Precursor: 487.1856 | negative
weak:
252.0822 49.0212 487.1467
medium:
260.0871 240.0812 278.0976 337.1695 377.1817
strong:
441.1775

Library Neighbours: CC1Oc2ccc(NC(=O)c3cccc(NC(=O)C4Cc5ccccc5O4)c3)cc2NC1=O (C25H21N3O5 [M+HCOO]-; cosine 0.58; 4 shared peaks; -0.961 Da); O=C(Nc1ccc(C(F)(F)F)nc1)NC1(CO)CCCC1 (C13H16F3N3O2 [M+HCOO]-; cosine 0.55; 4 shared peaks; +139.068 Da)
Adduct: [M+HCOO]-
Neutral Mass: 442.1868
Candidate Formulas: C18H25F3N8S (-0.2 ppm), C25H25F3N2O2 (+1.3 ppm), C19H27F5N2O4 (-3.8 ppm), C28H24F2N2O (+3.9 ppm), C14H28ClFN8O5 (+4.2 ppm); 88 CHNOPSFCl formulas within 5 ppm
Formula: C25H25F3N2O2
Class: Alkaloids and derivatives > Harmala alkaloids
Groups: carboxylic acid; tertiary amine; benzene ring; indole; aryl fluoride
Smiles: CC1Cc2c([nH]c3ccccc23)C(c2c(F)cc(C=CC(=O)O)cc2F)N1CC(C)(C)F
Instrument: Orbitrap ID-X, MSn scans merged into one pseudo-MS2
Collision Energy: stepped or merged NCE 15/20/40/60
